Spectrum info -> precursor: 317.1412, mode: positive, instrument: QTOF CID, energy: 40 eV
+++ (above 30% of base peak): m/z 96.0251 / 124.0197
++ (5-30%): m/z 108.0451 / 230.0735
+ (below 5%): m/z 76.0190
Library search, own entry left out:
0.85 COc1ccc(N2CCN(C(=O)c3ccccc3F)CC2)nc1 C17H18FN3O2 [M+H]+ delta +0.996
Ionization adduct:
[M+H]+
Monoisotopic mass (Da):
316.1336
Which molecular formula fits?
C16H17FN4O2
Annotation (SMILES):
O=C(Nc1ccc(CN2CCOCC2)cn1)c1cncc(F)c1
What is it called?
5-fluoro-N-{5-[(morpholin-4-yl)methyl]pyridin-2-yl}pyridine-3-carboxamide
